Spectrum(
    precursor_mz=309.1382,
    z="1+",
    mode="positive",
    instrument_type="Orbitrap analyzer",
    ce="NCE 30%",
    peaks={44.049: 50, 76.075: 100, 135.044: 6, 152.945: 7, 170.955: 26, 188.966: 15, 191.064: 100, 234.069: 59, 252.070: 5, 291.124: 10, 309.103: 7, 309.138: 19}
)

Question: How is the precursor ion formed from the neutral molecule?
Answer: [M+H]+
Question: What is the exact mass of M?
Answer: 308.1307
Question: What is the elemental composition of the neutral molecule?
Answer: C14H20N4O2S
Question: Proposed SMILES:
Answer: COCCNC(=O)NCCc1ccc(-c2cnn(C)c2)s1
Question: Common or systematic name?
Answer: 3-(2-methoxyethyl)-1-{2-[5-(1-methyl-1H-pyrazol-4-yl)thiophen-2-yl]ethyl}urea
